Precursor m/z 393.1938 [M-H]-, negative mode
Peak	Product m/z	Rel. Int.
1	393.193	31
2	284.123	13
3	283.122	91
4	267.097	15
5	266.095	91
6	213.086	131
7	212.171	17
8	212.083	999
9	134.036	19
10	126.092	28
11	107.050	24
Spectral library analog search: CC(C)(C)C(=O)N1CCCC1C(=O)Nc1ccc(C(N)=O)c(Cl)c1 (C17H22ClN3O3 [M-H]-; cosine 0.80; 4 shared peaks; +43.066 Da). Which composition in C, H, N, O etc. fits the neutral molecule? C22H26N4O3. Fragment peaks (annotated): 266.095 C15H12N3O2-, 212.083 C12H10N3O-. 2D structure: c1(NC(=O)c2ccccc2)ccc(NC(=O)CCNC(=O)C2CCCCC2)cn1. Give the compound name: N-{5-[3-(cyclohexylformamido)propanamido]pyridin-2-yl}benzamide. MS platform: Bruker timsTOF Pro 2. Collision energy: 40 eV. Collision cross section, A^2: 211.1.
